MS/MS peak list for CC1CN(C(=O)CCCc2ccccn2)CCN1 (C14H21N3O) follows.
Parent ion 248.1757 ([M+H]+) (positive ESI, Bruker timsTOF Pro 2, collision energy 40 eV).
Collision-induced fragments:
# dominant (over 30%)
120.0817 [C8H10N+]
# intermediate (5 to 30%)
92.0502 [C6H6N+]; 148.0771 [C9H10NO+]
Collision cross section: 157.2
